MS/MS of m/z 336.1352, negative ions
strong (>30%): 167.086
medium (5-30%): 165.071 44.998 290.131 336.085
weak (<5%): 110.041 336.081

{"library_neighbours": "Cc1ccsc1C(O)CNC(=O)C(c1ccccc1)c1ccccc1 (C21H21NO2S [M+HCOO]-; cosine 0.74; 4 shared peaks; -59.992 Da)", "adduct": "[M+HCOO]-", "formula": "C18H17N3O", "fragments": "290.131 C18H16N3O-; 167.086 C13H11-; 165.071 C13H9-", "smiles": "Cn1cc(NC(=O)C(c2ccccc2)c2ccccc2)cn1", "instrument": "Orbitrap ID-X, MSn scans merged into one pseudo-MS2", "collision_energy": "NCE 15/20/40/60 merged"}
